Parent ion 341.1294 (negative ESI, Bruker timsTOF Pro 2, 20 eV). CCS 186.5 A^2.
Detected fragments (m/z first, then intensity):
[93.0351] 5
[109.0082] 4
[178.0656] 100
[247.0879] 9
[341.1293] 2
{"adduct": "[M-H]-", "neutral_mass": "342.1362", "formula": "C14H22N4O4S", "smiles": "CNS(=O)(=O)N1CCN(C(=O)NCCOc2ccccc2)CC1"}
